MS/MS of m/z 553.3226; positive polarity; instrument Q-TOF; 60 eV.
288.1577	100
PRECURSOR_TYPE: [2M+Na]+. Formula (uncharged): C15H23NO3.
